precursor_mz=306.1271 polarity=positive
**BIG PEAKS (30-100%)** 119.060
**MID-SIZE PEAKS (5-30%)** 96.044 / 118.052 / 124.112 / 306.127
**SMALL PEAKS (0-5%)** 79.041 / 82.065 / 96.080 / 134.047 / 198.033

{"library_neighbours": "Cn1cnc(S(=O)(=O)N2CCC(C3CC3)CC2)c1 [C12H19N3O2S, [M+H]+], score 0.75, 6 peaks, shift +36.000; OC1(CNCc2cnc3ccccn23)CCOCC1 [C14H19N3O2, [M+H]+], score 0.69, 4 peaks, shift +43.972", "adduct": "[M+H]+", "candidate_formulas": "C15H19N3O2S (+0.1 ppm), C13H13F2N7 (-0.7 ppm), C8H19N9S2 (-2.2 ppm), C10H22F3N3S2 (-3.0 ppm); 20 CHNOPSFCl formulas within 5 ppm", "formula": "C15H19N3O2S", "precursor_ion": "C15H20N3O2S+", "fragments": "198.033 C7H8N3O2S+, 124.112 C8H14N+, 119.060 C7H7N2+, 118.052 C7H6N2+", "rdbe": "8", "smiles": "O=S(=O)(c1cnc2ccccn12)N1CCCC(C2CC2)C1", "instrument": "Orbitrap ID-X", "collision_energy": "NCE 45"}
